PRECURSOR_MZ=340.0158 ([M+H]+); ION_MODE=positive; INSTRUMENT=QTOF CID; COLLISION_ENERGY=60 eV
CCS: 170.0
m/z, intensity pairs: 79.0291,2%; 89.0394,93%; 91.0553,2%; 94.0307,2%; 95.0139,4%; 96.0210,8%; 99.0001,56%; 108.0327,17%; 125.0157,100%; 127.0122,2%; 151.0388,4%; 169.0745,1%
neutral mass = 339.0081
precursor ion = C13H11ClN3O4S+
fragments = 125.0157 C7H6Cl+; 89.0394 C7H5+
diagnostic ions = 125.0157 = chlorobenzyl
formula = C13H10ClN3O4S
rdbe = 10
groups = aniline nitrogen, sulfonamide, benzene ring, furan, aryl chloride
smiles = Cc1ccc(Cl)c(S(=O)(=O)Nc2nnc(-c3ccco3)o2)c1
